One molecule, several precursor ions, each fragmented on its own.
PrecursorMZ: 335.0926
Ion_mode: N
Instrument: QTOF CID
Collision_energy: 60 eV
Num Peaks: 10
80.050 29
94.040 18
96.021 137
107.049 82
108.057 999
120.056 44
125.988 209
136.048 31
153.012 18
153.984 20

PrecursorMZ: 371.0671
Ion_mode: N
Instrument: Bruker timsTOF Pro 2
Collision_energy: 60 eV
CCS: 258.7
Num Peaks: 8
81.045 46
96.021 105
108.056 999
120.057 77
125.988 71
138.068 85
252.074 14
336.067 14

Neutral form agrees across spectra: 336.0999 from 335.0926 as [M-H]-; 336.0977 from 371.0671 as [M+Cl]-.
Q: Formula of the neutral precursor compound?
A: C15H17ClN4O3
Q: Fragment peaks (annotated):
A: from the [M+Cl]- precursor, 138.068 C6H8N3O-, 120.057 C6H6N3-, 108.056 C5H6N3-, 96.021 C3H2N3O-
Q: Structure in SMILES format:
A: COc1ccc(C(=O)NCC2CCOC2c2ncn[nH]2)cc1Cl
